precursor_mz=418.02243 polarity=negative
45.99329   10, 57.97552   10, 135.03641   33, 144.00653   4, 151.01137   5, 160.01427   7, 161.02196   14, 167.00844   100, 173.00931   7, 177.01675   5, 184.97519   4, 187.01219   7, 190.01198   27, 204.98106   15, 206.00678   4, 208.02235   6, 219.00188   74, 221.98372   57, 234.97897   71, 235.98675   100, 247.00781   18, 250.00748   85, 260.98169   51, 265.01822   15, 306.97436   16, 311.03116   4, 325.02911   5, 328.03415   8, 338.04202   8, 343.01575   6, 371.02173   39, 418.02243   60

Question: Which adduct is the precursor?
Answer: [M-H]-
Question: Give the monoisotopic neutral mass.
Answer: 419.0311
Question: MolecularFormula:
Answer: C14H9F4N5O4S
Question: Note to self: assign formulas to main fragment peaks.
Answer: 371.02173 C14H7F4N4O2S-, 306.97436 C8H2F3N4O4S-, 190.01198 C7H3F3NO2-, 187.01219 C7H2F3N2O-, 167.00844 C7H4FN2S-, 144.00653 C6HF3N-, 57.97552 CNS-, 45.99329 NO2-
Question: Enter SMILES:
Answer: c1cc(F)ccc1NC(=S)NNc1c([N+](=O)[O-])cc(C(F)(F)F)cc1[N+](=O)[O-]
Question: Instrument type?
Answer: Orbitrap ID-X
Question: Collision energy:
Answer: 20% (normalized)
